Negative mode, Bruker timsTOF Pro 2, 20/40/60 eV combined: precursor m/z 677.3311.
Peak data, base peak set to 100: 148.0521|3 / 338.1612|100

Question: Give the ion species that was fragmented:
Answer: [2M-H]-
Question: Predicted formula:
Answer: C18H21N5O2
Question: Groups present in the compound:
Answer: amide; aniline nitrogen; benzene ring; furan
Question: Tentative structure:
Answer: CC(C)Nc1cccc(C(=O)NCCc2nnc(-c3ccco3)[nH]2)c1
Question: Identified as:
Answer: N-{2-[5-(furan-2-yl)-4H-1,2,4-triazol-3-yl]ethyl}-3-[(propan-2-yl)amino]benzamide
